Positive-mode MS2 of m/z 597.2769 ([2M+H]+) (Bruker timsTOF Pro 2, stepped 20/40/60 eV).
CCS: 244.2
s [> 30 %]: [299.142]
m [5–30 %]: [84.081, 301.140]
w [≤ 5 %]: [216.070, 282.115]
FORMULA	C14H22N2O3S
RDBE	5
NAME	N-{8-azabicyclo[3.2.1]octan-3-yl}-N,2,5-trimethylfuran-3-sulfonamide
SMILES	Cc1cc(S(=O)(=O)N(C)C2CC3CCC(C2)N3)c(C)o1
